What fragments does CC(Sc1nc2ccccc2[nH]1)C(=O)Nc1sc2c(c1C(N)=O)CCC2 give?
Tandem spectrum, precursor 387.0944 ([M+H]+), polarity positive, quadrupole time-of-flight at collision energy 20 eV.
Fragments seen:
# Abundant, over 30%
151.033 [C7H7N2S+] 205.043 [C10H9N2OS+] 220.043 [C11H10NO2S+] 237.070 [C11H13N2O2S+] 370.068 [C18H16N3O2S2+] 387.095 [C18H19N4O2S2+]
# Less abundant, 5 to 30%
166.032 [C8H8NOS+] 192.048 [C10H10NOS+] 209.075 [C10H13N2OS+] 219.059 [C11H11N2OS+] 352.057 [C18H14N3OS2+] 372.066
